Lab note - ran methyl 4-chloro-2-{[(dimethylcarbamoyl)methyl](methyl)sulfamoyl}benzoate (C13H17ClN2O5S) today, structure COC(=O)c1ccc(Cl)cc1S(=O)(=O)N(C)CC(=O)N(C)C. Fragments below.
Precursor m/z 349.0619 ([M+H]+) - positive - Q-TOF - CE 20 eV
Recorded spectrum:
(317.0365 1.00) [C12H14ClN2O4S+] (232.9676 0.83) [C8H6ClO4S+] (245.9993 0.81) [C9H9ClNO3S+] (349.0629 0.10) [C13H18ClN2O5S+] (86.0605 0.02) [C4H8NO+]
CCS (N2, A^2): 171.3
